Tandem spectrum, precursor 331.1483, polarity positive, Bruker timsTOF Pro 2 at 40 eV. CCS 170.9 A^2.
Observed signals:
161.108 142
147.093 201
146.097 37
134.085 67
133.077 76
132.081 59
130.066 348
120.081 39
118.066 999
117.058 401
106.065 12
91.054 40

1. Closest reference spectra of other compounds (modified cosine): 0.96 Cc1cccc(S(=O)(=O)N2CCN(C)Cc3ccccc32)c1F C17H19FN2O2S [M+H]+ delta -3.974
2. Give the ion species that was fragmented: [M+H]+
3. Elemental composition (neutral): C18H22N2O2S
4. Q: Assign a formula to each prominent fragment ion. 161.108 C10H13N2+; 147.093 C9H11N2+; 130.066 C9H8N+; 118.066 C8H8N+; 117.058 C8H7N+
5. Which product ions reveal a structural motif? 91.054 = benzyl/tropylium
6. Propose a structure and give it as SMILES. CCc1ccccc1S(=O)(=O)N1CCN(C)Cc2ccccc21
